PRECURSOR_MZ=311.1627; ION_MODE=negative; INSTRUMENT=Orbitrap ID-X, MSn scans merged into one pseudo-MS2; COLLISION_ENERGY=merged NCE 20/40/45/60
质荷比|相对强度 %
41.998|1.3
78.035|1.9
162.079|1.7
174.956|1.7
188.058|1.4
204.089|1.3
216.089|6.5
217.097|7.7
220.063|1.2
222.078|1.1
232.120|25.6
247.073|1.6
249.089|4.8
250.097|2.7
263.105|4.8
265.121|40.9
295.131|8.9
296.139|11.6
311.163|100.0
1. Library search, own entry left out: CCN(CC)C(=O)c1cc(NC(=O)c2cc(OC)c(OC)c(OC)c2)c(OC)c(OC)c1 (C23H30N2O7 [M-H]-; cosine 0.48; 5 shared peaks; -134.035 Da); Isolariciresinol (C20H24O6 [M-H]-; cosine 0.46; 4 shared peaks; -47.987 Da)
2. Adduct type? [M-H]-
3. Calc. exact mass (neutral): 312.1699
4. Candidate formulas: C16H20N6O (+0.4 ppm), C12H25FN2O6 (+1.0 ppm), C13H29FN2OS2 (-1.8 ppm), C15H30ClFOS (+3.2 ppm); 16 CHNOPSFCl formulas within 5 ppm
5. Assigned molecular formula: C16H20N6O
6. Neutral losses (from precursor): CH3 (a methyl radical) to 296.139
7. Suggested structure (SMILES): CN(C)c1nc(N2CCCC2)ncc1NC(=O)c1cccnc1
